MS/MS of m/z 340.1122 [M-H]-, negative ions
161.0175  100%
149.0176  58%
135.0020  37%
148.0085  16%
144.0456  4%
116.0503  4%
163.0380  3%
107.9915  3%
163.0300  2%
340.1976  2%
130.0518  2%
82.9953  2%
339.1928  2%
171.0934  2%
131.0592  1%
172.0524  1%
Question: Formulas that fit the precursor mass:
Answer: C18H19N3O2S (-0.9 ppm), C12H25Cl2N5S (-3.8 ppm), C15H21Cl2N5 (+6.1 ppm); 63 CHNOPSFCl formulas within 10 ppm
Question: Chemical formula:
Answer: C18H19N3O2S
Question: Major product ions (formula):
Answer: 161.0175 C8H5N2S-; 149.0176 C7H5N2S-; 148.0085 C7H4N2S-
Question: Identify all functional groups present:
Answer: amide; methoxy; benzene ring; thiophene; pyrazole
Question: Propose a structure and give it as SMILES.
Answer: COCc1ccccc1CNC(=O)Cn1ccc(-c2ccsc2)n1
Question: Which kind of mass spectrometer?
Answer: Bruker timsTOF Pro 2
Question: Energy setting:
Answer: 40 eV
Question: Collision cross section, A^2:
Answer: 189.0
